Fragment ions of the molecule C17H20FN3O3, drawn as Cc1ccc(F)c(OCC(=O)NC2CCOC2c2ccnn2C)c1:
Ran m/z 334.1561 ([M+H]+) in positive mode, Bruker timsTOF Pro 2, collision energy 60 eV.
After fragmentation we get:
5-30%: 83.0296 [C5H4F+],94.0533,95.0291 [C6H4F+],109.0768,111.0588 [C7H8F+],121.0770,123.0560,133.0738,134.0746,139.0747
30-100%: 83.0609 [C4H7N2+],91.0550,95.0609 [C5H7N2+],109.0451 [C7H6F+],138.0671,151.0876
Collision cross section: 181.8
